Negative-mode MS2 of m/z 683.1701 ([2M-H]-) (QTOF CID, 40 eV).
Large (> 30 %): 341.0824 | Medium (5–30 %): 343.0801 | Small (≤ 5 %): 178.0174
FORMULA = C17H15ClN4O2
FRAGMENTS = 178.0174 C8H5ClN3-
SMILES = N#Cc1nc(N2CCN(C(=O)c3cccc(O)c3)CC2)ccc1Cl
